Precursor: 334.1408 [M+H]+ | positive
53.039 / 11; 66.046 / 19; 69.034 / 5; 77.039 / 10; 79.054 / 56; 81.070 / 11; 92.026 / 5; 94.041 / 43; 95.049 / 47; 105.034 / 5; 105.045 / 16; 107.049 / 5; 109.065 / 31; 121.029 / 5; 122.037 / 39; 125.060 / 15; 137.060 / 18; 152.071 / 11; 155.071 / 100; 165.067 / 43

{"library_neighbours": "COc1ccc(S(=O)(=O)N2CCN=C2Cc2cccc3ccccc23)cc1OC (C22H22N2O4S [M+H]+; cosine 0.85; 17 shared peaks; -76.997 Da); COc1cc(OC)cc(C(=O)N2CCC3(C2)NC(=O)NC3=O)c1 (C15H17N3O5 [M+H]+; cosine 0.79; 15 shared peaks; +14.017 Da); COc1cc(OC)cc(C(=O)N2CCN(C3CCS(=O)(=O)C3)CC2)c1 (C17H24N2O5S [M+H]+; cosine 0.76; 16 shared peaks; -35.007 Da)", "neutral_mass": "333.1325", "candidate_formulas": "C19H18F3NO (-1.6 ppm), C11H20ClF4N5 (-2.4 ppm), C14H24FN3OS2 (-2.9 ppm), C16H19N3O5 (+3.2 ppm); 25 CHNOPSFCl formulas within 5 ppm", "formula": "C16H19N3O5", "precursor_ion": "C16H20N3O5+", "diagnostic_ions": "77.039 = phenyl", "smiles": "c1(OC)cc(=O)c(C(=O)NCC)nn1-c1ccc(OC)c(OC)c1", "name": "1-(3,4-DIMETHOXYPHENYL)-N-ETHYL-6-METHOXY-4-OXO-1,4-DIHYDROPYRIDAZINE-3-CARBOXAMIDE", "instrument": "Orbitrap ID-X", "collision_energy": "60% (normalized)"}
